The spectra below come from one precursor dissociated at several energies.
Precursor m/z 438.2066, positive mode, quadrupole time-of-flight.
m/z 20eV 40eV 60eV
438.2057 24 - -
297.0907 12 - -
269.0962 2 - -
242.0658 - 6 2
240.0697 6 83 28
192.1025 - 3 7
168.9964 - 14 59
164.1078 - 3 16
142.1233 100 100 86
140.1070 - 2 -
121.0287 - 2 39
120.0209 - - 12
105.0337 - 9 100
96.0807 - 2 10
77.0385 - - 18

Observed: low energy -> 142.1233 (C8H16NO+) base peak; high energy -> 105.0337 (C7H5O+) base peak.
{"adduct": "[M+H]+", "fragments": "297.0907 C13H17N2O4S+, 240.0697 C11H14NO3S+, 168.9964 C7H5O3S+, 164.1078 C10H14NO+, 142.1233 C8H16NO+, 121.0287 C7H5O2+, 105.0337 C7H5O+, 96.0807 C6H10N+", "formula": "C21H31N3O5S", "smiles": "O=S(=O)(c1cccc(C(=O)NCC(=O)N2CCCC3COCCC32)c1)N(CC)CC", "name": "3-(diethylsulfamoyl)-N-(2-{octahydro-1H-pyrano[4,3-b]pyridin-1-yl}-2-oxoethyl)benzamide"}
